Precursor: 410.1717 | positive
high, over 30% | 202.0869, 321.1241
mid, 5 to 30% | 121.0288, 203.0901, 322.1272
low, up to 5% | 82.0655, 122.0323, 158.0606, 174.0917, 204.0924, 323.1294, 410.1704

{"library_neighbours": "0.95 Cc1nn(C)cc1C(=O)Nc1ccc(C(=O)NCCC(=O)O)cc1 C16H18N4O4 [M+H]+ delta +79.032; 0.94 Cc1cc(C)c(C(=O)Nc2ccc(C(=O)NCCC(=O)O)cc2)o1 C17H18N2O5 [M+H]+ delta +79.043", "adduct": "[M+H]+", "candidate_formulas": "C22H23N3O5 (+1.6 ppm), C12H30ClFN5O5P (-3.1 ppm), C14H27N5O7S (+3.2 ppm), C23H24FN3OS (+4.9 ppm); 133 CHNOPSFCl formulas within 10 ppm", "formula": "C22H23N3O5", "precursor_ion": "C22H24N3O5+", "fragments": "321.1241 C19H17N2O3+, 202.0869 C12H12NO2+, 82.0655 C5H8N+", "smiles": "COC(=O)CNC(=O)c1ccc(NC(=O)c2ccc(N3CCCCC3=O)cc2)cc1", "instrument": "Bruker timsTOF Pro 2", "collision_energy": "stepped 20/40/60 eV", "ccs": "197.3"}
